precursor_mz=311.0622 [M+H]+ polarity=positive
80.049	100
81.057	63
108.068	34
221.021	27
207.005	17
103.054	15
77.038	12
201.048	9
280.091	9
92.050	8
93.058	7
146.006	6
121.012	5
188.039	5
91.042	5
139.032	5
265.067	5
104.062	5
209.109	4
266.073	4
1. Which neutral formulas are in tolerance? C14H15ClN2O2S (+2.1 ppm), C11H13ClF6O (-3.2 ppm), C12H11FN4O3S (+4.3 ppm); 84 CHNOPSFCl formulas within 10 ppm
2. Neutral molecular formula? C14H15ClN2O2S
3. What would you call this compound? 4-chloro-2,5-dimethyl-N-(6-methylpyridin-2-yl)benzene-1-sulfonamide
4. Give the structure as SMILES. Cc1cccc(NS(=O)(=O)c2cc(C)c(Cl)cc2C)n1
5. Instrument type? Bruker timsTOF Pro 2
6. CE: 60 eV
7. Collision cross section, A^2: 168.7
